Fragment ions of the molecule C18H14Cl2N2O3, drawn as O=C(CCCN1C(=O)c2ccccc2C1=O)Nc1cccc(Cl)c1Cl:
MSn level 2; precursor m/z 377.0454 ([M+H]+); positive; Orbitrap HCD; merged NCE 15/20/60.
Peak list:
w up to 5% | 377.0461 [C18H15Cl2N2O3+]
m 5 to 30% | 130.0288 [C8H4NO+],148.0393 [C8H6NO2+],188.0707 [C11H10NO2+]
s over 30% | 160.0393 [C9H6NO2+],216.0658 [C12H10NO3+]
